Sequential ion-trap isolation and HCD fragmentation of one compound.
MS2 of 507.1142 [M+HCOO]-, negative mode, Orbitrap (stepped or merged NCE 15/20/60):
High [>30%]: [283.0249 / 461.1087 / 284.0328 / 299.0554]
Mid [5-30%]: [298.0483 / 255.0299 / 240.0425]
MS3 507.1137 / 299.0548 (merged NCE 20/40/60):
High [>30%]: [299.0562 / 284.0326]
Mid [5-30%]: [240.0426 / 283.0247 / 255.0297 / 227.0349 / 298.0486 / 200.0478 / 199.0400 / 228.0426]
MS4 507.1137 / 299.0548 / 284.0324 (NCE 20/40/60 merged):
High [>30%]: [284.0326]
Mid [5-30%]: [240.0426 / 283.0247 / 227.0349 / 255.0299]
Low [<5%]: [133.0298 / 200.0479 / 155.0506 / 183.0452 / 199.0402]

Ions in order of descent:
C23H23O13-, minus C7H12O7 gives C16H11O6-, minus CH3 gives C15H8O6-
Chemical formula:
C22H22O11
Origin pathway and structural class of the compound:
Shikimates and Phenylpropanoids > Isoflavonoids
Which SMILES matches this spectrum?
c1cc(-c2coc3cc(OC4OC(CO)C(O)C(O)C4O)c(OC)c(O)c3c2=O)ccc1O
So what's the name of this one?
Tectoridin
From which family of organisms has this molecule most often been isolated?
Iridaceae
